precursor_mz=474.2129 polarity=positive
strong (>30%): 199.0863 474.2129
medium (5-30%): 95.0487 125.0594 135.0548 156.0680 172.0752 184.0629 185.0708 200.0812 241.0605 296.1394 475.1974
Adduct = [M+H]+
Neutral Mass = 473.2063
Formula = C26H27N5O4
Smiles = COc1ccc(-n2nc(C(N)=O)c3c2C(=O)N(c2ccc(N4C(=O)CCCC4C)cc2)CC3)cc1
Instrument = Orbitrap ID-X
Collision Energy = stepped or merged NCE 20/60
